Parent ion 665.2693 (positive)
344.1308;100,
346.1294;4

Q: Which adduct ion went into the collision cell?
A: [2M+Na]+
Q: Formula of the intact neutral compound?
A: C17H23NO3S
Q: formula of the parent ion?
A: C34H46N2NaO6S2+
Q: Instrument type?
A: Bruker timsTOF Pro 2
Q: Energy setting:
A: 20/40/60 eV combined
Q: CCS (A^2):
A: 249.3
